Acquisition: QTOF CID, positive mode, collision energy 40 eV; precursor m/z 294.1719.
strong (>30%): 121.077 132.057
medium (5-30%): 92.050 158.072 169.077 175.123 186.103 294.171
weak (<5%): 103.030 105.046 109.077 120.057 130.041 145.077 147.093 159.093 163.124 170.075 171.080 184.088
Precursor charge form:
[M+H]+
Which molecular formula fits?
C17H19N5
Please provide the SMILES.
Cc1cccc(NCC2CCN(c3ncccc3C#N)C2)n1
